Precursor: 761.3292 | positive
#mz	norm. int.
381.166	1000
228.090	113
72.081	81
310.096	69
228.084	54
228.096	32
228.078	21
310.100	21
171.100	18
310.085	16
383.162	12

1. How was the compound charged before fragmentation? [2M+H]+
2. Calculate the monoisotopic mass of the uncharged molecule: 380.1597
3. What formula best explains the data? C19H20N6O3
4. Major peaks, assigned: 381.166 C19H21N6O3+; 72.081 C4H10N+
5. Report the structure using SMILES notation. CCCN1CC(C(=O)Nc2ccc(-n3ncc4c(=O)[nH]cnc43)cc2)CC1=O
6. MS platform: Bruker timsTOF Pro 2
7. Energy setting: 40 eV
8. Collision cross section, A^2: 274.4
